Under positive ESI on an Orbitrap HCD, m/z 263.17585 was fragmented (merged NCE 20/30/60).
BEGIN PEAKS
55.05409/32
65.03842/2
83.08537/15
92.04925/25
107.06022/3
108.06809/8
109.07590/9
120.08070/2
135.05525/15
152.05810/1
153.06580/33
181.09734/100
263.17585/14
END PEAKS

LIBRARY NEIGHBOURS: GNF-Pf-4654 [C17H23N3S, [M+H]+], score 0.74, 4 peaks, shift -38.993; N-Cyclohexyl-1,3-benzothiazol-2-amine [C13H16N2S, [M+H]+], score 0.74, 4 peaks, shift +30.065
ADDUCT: [M+H]+
NEUTRAL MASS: 262.1681
FORMULA: C15H22N2O2
PRECURSOR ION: C15H23N2O2+
FRAGMENTS: 181.09734 C9H13N2O2+, 153.06580 C7H9N2O2+, 92.04925 C6H6N+, 83.08537 C6H11+, 55.05409 C4H7+
RDBE: 6
GROUPS: ester, aniline nitrogen, benzene ring
SMILES: CCOC(=O)c1ccc(NC2CCCCC2)c(N)c1
NAME: Ferrostatin-1
